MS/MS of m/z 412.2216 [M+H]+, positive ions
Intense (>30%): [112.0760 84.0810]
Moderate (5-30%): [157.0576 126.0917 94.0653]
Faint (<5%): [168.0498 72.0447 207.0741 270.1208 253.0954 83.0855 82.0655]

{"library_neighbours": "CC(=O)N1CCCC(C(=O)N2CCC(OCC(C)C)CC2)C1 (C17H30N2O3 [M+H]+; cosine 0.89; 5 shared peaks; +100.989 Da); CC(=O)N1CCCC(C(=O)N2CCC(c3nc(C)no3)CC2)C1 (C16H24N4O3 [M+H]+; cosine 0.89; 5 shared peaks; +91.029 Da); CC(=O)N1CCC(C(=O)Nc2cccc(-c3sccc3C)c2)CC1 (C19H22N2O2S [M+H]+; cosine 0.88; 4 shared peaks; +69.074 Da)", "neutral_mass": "411.2134", "candidate_formulas": "C23H32ClF2NO (+0.7 ppm), C11H29F4N9OS (-2.1 ppm), C21H28F3N3O2 (+2.3 ppm), C14H31FN7O4P (-3.9 ppm), C16H29N9O2S (-5.3 ppm); 76 CHNOPSFCl formulas within 10 ppm", "formula": "C21H28F3N3O2", "fragments": "168.0498 C8H6F2N2+; 157.0576 C7H7F2N2+; 126.0917 C7H12NO+; 112.0760 C6H10NO+; 94.0653 C6H8N+; 84.0810 C5H10N+", "smiles": "CC(=O)N1CCC(C(=O)Nc2cc(C(F)(F)F)ccc2NC2CCCCC2)CC1", "instrument": "Bruker timsTOF Pro 2", "collision_energy": "60 eV", "ccs": "194.4"}
